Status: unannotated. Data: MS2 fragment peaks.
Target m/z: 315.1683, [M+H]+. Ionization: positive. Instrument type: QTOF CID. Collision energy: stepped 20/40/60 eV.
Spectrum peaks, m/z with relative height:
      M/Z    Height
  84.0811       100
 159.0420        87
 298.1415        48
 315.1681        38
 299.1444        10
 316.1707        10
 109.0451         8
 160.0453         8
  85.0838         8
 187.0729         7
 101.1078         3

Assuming [M+H]+, what neutral mass results? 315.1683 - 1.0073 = 314.1610 Da.
10 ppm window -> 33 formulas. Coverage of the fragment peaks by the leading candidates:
C11H27FN4OS2 0.0 ppm, 85%
C11H27N2O6P +1.1 ppm, 85%
C16H21F3N2O +1.4 ppm, 88%
C14H18N8O +2.1 ppm, 85%
Tie-break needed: C16H21F3N2O = C14H18N8O on fragment coverage. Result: C16H21F3N2O (+1.4 ppm, RDBE 6).
Fragment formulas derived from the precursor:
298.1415 C16H19F3NO+, loss of ammonia (H3N)
187.0729 C10H10F3+, loss of C6H12N2O
159.0420 C8H6F3+, loss of C8H16N2O
109.0451 C7H6F+, loss of C9H16F2N2O
84.0811 C5H10N+, loss of C11H12F3NO; tetrahydropyridinium (piperidine type)
Identification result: 1-(3-aminopiperidin-1-yl)-2-methyl-3-[3-(trifluoromethyl)phenyl]propan-1-one (C16H21F3N2O) with SMILES CC(Cc1cccc(C(F)(F)F)c1)C(=O)N1CCCC(N)C1.
